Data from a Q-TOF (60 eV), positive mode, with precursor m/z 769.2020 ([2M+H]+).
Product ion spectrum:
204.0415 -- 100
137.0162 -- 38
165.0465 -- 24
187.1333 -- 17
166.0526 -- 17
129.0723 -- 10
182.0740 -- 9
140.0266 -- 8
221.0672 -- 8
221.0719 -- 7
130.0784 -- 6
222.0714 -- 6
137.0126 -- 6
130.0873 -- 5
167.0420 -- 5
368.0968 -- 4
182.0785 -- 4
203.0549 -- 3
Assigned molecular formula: C19H17ClN4O3
Note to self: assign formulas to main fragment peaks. 221.0672 C9H9N4O3+; 182.0740 C10H13ClN+; 165.0465 C10H10Cl+; 137.0162 C8H6Cl+; 130.0784 C10H10+
Chemical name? N-{[1-(4-chlorophenyl)cyclopropyl]methyl}-2-hydroxy-5-methyl-4-oxo-3H,4H-pyrido[2,3-d]pyrimidine-7-carboxamide
Q: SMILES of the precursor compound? Cc1cc(C(=O)NCC2(c3ccc(Cl)cc3)CC2)nc2nc(O)[nH]c(=O)c12
